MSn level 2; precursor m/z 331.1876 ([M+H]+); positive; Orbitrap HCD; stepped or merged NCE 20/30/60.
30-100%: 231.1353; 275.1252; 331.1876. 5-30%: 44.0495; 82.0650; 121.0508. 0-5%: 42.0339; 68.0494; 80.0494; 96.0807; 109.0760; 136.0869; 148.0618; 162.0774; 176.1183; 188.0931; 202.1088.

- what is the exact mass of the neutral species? 330.1804
- Chemical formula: C16H22N6O2
- How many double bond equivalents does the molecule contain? 9
- Putative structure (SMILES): CC(C)(C)OC(=O)N1CC2CN(c3ccc4nncn4n3)CC2C1
